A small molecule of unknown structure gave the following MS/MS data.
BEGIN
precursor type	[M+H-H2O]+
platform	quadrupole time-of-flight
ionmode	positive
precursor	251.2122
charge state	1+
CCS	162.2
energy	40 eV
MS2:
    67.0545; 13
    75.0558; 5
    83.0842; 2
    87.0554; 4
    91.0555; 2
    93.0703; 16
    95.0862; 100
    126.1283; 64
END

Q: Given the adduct [M+H-H2O]+, what is the neutral mass? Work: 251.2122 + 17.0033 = 268.2155 Da.
With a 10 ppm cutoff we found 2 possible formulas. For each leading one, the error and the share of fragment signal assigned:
C15H28N2O2 +1.5 ppm, 100%
C8H25FN8O +7.3 ppm, 37%
C15H28N2O2 was retained as the molecular formula: +1.5 ppm, RDBE 3, best fragment agreement.
Peak-by-peak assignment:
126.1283 C8H16N+, loss of C7H11NO
95.0862 C7H11+, loss of C8H16N2O
93.0703 C7H9+, loss of C8H18N2O
87.0554 C3H7N2O+, loss of C12H20
75.0558 C2H7N2O+, loss of C13H20
67.0545 C5H7+, loss of C10H20N2O
Each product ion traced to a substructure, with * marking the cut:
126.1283 *C1CCCCC1CN(*)C
95.0862 *CC1CCCCC1*
93.0703 *CC1CCCCC1*
87.0554 *CN(C)C(=O)N*
The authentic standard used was 3-(1-cyclobutylethyl)-1-[(2-hydroxycyclohexyl)methyl]-1-methylurea, C15H28N2O2, SMILES C(=O)(NC(C)C1CCC1)N(C)CC1CCCCC1O.
Stereochemistry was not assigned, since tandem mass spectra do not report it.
